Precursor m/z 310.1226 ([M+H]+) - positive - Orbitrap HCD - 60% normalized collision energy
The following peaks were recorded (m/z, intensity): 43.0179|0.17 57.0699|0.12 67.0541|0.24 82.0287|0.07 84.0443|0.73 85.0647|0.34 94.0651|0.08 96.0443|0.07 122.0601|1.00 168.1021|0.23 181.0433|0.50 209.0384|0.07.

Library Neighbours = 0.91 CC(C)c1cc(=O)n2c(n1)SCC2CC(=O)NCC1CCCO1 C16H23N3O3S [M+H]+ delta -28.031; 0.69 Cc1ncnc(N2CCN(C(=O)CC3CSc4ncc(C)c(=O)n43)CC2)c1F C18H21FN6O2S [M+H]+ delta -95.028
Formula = C14H19N3O3S
Precursor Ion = C14H20N3O3S+
Fragments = 181.0433 C8H9N2OS+; 168.1021 C9H14NO2+; 122.0601 C7H8NO+; 85.0647 C5H9O+; 84.0443 C4H6NO+; 67.0541 C5H7+; 57.0699 C4H9+; 43.0179 C2H3O+
Groups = amide, thioether, pyrimidine
Smiles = Cc1cnc2n(c1=O)C(CC(=O)NCC1CCCO1)CS2
